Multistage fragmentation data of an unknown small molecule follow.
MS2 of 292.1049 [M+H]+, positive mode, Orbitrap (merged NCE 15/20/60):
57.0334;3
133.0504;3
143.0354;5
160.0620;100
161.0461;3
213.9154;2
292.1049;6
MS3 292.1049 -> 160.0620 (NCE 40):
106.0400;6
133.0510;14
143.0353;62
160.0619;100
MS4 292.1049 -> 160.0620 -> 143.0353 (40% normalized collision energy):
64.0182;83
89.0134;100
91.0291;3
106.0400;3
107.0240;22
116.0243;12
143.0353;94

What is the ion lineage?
C12H14N5O4+ -(C5H8O4)-> C7H6N5+ -(H3N)-> C7H3N4+
Composition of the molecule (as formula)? C12H13N5O4. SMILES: n1cnc(N)c2c(C#N)cn(C3OC(CO)C(O)C3O)c12. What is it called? Toyocamycin. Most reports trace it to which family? Streptomycetaceae.
